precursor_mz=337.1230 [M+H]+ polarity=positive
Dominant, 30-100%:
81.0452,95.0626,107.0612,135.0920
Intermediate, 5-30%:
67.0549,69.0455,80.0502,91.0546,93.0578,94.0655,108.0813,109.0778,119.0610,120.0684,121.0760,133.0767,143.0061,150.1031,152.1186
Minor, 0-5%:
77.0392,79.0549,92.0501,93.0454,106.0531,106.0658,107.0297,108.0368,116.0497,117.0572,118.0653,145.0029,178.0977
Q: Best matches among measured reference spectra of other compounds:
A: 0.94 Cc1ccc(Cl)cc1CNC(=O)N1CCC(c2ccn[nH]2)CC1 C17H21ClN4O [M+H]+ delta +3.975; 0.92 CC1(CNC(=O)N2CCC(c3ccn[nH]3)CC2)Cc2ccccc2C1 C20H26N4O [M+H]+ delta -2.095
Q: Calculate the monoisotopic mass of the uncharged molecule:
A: 336.1153
Q: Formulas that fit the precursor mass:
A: C16H18ClFN4O (+1.2 ppm), C8H16F4N6O4 (-3.5 ppm), C10H19F3N2O7 (+3.8 ppm), C9H12F4N10 (-7.5 ppm), C19H14F2N4 (-8.7 ppm); 76 CHNOPSFCl formulas within 10 ppm
Q: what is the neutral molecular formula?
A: C16H18ClFN4O
Q: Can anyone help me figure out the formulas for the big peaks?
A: 150.1031 C8H12N3+; 143.0061 C7H5ClF+; 135.0920 C8H11N2+; 121.0760 C7H9N2+; 120.0684 C7H8N2+; 108.0813 C7H10N+; 94.0655 C6H8N+; 81.0452 C4H5N2+
Q: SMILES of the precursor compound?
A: N(Cc1ccc(Cl)cc1F)C(=O)N1CCC(c2ccn[nH]2)CC1
Q: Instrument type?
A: Bruker timsTOF Pro 2
Q: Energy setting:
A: 60 eV
Q: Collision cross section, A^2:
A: 167.9
